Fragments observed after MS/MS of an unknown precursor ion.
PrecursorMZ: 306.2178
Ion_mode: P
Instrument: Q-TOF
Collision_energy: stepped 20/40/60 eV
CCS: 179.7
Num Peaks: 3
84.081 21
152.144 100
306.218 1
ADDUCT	[M+H]+
NEUTRAL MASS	305.2103
PRECURSOR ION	C17H28N3O2+
FRAGMENTS	152.144 C10H18N+; 84.081 C5H10N+
DIAGNOSTIC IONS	84.081 = tetrahydropyridinium (piperidine type)
FORMULA	C17H27N3O2
RDBE	6
GROUPS	tertiary amine; piperidine
SMILES	C1CCC(N2CCCCC2c2nnc(C3CCOCC3)o2)C1
